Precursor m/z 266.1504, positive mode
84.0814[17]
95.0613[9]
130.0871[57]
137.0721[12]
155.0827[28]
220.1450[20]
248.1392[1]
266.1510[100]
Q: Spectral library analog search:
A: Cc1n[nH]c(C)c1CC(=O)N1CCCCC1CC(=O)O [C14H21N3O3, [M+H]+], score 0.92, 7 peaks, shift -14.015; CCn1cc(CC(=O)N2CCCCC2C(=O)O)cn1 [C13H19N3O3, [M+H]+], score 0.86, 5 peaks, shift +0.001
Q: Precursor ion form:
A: [M+H]+
Q: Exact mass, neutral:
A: 265.1426
Q: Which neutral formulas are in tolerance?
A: C13H19N3O3 (+1.8 ppm), C10H20FN3O4 (-2.5 ppm), C11H21F2N3S (+2.6 ppm), C11H24NO4P (-4.4 ppm), C12H24ClNO3 (-5.1 ppm); 10 CHNOPSFCl formulas within 10 ppm
Q: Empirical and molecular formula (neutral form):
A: C13H19N3O3
Q: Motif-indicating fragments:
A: 84.0814 = tetrahydropyridinium (piperidine type)
Q: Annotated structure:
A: C1CCC(C(=O)O)N(C(=O)CCc2ccnn2C)C1
Q: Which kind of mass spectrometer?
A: Bruker timsTOF Pro 2
Q: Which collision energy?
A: 20 eV
Q: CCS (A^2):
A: 159.4
